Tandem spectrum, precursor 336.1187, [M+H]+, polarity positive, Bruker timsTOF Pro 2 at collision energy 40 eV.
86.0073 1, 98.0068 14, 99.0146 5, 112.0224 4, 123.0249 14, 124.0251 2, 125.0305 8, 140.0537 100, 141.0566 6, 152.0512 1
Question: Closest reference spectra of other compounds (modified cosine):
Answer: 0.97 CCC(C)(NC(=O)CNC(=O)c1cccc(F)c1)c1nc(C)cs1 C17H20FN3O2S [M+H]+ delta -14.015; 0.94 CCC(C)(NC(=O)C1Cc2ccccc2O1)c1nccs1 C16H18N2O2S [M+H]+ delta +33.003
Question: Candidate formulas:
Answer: C16H18FN3O2S (+3.1 ppm), C12H18FN3O7 (-4.3 ppm), C9H18F4N5O2P (-6.0 ppm); 69 CHNOPSFCl formulas within 10 ppm
Question: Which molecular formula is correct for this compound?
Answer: C16H18FN3O2S
Question: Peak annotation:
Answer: 123.0249 C7H4FO+
Question: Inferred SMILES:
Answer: CCC(C)(NC(=O)CNC(=O)c1cccc(F)c1)c1nccs1
